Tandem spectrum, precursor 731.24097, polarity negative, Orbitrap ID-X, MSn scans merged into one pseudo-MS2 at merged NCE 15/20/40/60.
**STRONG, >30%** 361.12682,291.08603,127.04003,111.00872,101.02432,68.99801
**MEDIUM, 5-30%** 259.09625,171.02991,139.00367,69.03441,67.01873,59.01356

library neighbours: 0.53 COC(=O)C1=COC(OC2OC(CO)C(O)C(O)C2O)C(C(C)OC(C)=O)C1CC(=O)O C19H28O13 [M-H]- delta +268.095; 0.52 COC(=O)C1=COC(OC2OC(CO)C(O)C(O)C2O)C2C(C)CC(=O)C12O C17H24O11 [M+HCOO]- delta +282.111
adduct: [M+HCOO]-
formula: C31H42O17
class: Lipids and lipid-like molecules > Prenol lipids > Terpene glycosides
np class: Terpenoids / Monoterpenoids
smiles: CC=C1C(OC2OC(COC3OC(CO)C(O)C(O)C3O)C(O)C(O)C2O)OC=C(C(=O)OC)C1CC(=O)OCCc1ccc(O)cc1
name: Excelside b
main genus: Fraxinus
